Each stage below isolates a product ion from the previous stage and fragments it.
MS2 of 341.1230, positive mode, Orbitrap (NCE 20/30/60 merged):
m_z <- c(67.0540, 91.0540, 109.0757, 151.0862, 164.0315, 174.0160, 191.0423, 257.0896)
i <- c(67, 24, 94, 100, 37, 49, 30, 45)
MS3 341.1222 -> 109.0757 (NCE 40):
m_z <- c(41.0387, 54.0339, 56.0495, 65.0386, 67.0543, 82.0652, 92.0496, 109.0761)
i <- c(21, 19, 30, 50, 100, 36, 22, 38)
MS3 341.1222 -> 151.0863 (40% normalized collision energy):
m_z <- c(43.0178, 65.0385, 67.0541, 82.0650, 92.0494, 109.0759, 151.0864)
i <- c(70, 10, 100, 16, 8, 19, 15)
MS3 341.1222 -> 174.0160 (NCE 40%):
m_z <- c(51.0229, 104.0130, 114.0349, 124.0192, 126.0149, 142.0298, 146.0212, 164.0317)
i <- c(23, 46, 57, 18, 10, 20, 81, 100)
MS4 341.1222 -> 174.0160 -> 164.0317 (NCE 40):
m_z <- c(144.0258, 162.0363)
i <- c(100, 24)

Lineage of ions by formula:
C15H16F3N4O2+ -(C9H7F3N2O2)-> C6H9N2+
C15H16F3N4O2+ -(C7H5F3N2O)-> C8H11N2O+
C15H16F3N4O2+ -(C8H13N3O)-> C7H3F3NO+
Adduct	[M+H]+
Formula	C15H15F3N4O2
Smiles	Cc1nc(C2(NC(=O)c3ccc(C(F)(F)F)nc3)CCCC2)no1
